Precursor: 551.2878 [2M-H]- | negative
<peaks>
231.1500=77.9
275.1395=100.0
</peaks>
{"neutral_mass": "276.1474", "formula": "C15H20N2O3", "precursor_ion": "C30H39N4O6-", "fragments": "275.1395 C15H19N2O3-; 231.1500 C14H19N2O-", "rdbe": "7", "groups": "carboxylic acid; amide; tertiary amine; benzene ring; piperidine", "smiles": "C(=O)(O)c1cc(NC(=O)C2CCCCN2C)ccc1C", "instrument": "Bruker timsTOF Pro 2", "collision_energy": "40 eV", "ccs": "238.2"}
